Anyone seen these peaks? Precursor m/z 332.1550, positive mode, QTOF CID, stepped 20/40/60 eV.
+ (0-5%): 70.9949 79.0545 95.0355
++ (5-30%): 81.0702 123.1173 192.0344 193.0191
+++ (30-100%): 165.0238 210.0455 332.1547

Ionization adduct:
[M+H]+
Deduce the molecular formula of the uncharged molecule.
C16H21N5OS
Structure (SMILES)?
CC(NC(=O)Cc1csc(-c2nnc[nH]2)n1)C1CC2CCC1C2
